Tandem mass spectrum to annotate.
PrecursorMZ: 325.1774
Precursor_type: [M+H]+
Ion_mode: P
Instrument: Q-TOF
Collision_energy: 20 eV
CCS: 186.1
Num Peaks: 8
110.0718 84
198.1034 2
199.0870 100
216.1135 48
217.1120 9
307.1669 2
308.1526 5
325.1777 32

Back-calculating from [M+H]+, 325.1774 - 1.0073 yields a neutral mass of 324.1701 Da.
Candidates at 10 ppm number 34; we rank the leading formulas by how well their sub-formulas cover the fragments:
C17H20N6O +0.8 ppm, 100%
C9H24N8O3S +2.8 ppm, 100%
C12H20F4N6 +4.8 ppm, 95%
C13H25FN2O6 +1.4 ppm, 60%
C10H25N6O4P +8.1 ppm, 60%
Tie-break: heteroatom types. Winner C17H20N6O (+0.8 ppm, RDBE 11); runner-up C9H24N8O3S needs more element kinds.
Sub-formulas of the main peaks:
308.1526 C17H18N5O+, loss of ammonia (H3N)
216.1135 C12H14N3O+, loss of C5H7N3
199.0870 C12H11N2O+, loss of C5H10N4
110.0718 C5H8N3+, loss of C12H13N3O
Suggested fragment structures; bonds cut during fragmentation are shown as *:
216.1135 *NC(=O)c1cc(C)n(-c2ccc(C)cc2)n1
199.0870 *C(=O)c1cc(C)n(-c2ccc(C)cc2)n1
110.0718 *C(C)c1ncn(C)n1
Output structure Cc1cc(C(=O)NC(C)c2ncn(C)n2)nn1-c1ccc(C)cc1, formula C17H20N6O.
